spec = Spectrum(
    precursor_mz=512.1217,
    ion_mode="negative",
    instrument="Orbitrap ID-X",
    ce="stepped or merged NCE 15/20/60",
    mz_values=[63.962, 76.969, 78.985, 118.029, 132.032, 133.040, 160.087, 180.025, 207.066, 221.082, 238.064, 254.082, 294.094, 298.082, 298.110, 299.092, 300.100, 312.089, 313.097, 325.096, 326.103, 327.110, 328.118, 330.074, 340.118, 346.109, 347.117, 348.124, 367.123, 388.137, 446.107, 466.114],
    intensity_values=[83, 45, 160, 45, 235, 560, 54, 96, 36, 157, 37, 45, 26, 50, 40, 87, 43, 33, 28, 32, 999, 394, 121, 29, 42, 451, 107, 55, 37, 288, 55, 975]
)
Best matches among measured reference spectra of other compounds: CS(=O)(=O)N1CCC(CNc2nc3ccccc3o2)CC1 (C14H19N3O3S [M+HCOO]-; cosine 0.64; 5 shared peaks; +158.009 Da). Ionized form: [M+HCOO]-. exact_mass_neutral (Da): 467.1239. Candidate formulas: C16H24F6N3O2PS (+0.8 ppm), C20H20F3N5O3S (-0.9 ppm), C25H20ClF2N3O2 (+4.9 ppm); 159 CHNOPSFCl formulas within 5 ppm. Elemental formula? C20H20F3N5O3S. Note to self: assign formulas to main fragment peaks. 466.114 C20H19F3N5O3S-, 298.110 C18H12N5-. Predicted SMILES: CN(c1cccc(CNc2nc(Nc3ccc(O)cc3)ncc2C(F)(F)F)c1)S(C)(=O)=O.
